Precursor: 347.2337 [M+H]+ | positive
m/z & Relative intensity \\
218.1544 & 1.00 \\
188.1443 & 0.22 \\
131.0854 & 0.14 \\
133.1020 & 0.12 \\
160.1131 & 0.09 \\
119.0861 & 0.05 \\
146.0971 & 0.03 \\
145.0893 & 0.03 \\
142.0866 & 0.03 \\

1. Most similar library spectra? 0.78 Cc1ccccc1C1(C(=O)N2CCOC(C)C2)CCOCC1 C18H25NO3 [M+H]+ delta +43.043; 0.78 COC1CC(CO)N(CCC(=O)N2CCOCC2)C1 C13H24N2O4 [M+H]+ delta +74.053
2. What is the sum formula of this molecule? C20H30N2O3
3. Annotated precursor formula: C20H31N2O3+
4. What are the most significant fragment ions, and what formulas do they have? 218.1544 C14H20NO+, 188.1443 C13H18N+, 131.0854 C10H11+
5. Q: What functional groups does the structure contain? amide, tertiary amine, benzene ring, morpholine
6. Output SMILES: Cc1ccc(C)c(C2CN(CCC(=O)N3CCOCC3)C(C)CO2)c1
7. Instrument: Bruker timsTOF Pro 2
8. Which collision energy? 40 eV
9. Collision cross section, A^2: 190.3
